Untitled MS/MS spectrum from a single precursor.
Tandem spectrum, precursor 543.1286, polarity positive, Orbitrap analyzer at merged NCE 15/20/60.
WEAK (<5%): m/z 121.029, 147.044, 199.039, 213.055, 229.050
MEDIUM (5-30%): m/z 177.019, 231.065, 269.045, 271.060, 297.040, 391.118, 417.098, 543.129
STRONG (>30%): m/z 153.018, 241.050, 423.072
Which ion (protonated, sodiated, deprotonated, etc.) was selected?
[M+H]+
From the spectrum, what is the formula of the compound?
C30H22O10
Structure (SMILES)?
O=C1CC(c2ccc(O)cc2)Oc2c1c(O)cc(O)c2C1C(=O)c2c(O)cc(O)cc2OC1c1ccc(O)cc1
Most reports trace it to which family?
Clusiaceae
